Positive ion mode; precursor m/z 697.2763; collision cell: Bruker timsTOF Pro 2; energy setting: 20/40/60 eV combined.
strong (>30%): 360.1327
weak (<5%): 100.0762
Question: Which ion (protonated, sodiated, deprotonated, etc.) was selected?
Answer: [2M+Na]+
Question: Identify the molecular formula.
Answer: C19H19N3O3
Question: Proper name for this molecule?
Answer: 2-(naphthalen-2-yl)-N-[4-(1,2,4-oxadiazol-3-yl)oxan-4-yl]acetamide
Question: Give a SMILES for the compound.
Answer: O=C(Cc1ccc2ccccc2c1)NC1(c2ncon2)CCOCC1
